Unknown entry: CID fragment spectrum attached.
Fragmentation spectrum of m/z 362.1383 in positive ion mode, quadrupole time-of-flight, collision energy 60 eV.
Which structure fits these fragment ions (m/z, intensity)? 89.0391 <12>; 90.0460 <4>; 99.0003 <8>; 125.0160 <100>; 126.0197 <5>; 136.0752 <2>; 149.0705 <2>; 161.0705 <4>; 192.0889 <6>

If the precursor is [M+H]+, then M = 362.1383 - 1.0073 = 361.1310 Da.
formula_candidates=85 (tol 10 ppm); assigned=C17H20ClN5O2; error=+1.3 ppm; rdbe=10
Breaking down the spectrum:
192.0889 C8H10N5O+, loss of C9H11ClO
125.0160 C7H6Cl+, loss of C10H15N5O2; chlorobenzyl
89.0391 C7H5+, loss of C10H16ClN5O2
Candidate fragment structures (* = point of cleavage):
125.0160 *Cc1cccc(Cl)c1
89.0391 *Cc1cccc(*)c1
Annotation: COCc1cc(N(CCCO)Cc2cccc(Cl)c2)n2ncnc2n1, C17H20ClN5O2
